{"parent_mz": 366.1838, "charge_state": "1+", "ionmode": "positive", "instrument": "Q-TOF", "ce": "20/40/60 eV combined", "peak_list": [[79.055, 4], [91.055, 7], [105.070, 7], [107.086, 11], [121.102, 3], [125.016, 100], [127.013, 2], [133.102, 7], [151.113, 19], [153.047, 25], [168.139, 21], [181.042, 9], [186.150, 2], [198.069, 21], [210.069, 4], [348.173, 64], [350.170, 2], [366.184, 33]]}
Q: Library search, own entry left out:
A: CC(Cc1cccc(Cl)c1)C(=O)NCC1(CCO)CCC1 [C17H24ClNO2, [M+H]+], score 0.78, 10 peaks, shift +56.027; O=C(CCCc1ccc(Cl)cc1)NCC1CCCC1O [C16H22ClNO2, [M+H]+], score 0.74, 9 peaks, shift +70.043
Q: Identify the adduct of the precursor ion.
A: [M+H]+
Q: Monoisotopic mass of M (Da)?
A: 365.1758
Q: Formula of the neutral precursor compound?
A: C20H28ClNO3
Q: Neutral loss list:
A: H2O (water) to 348.173
Q: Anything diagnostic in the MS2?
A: 125.016 = chlorobenzyl; 91.055 = benzyl/tropylium
Q: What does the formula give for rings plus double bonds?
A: 7
Q: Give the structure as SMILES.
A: CC(Cc1ccccc1Cl)C(=O)NCC1CCC2(CCOCC2)C1O
